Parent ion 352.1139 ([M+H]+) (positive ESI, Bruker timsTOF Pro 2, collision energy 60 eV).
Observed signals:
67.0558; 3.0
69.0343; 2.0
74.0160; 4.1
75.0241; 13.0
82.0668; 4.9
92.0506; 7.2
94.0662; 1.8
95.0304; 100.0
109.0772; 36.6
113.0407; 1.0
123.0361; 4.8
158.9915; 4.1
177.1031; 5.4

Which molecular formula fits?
C16H18FN3O3S
What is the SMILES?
O=S(=O)(NC1(c2noc(C3CC3)n2)CCCC1)c1ccc(F)cc1
